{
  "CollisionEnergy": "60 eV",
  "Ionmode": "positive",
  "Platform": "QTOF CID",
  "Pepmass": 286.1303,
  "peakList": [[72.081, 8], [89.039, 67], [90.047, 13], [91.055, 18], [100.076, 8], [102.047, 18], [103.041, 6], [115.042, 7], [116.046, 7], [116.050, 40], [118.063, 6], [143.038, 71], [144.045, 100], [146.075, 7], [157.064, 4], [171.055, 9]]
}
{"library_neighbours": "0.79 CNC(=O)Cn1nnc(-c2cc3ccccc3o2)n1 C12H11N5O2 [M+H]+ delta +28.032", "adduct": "[M+H]+", "formula": "C14H15N5O2", "smiles": "CC(C)NC(=O)Cn1nnc(-c2cc3ccccc3o2)n1"}
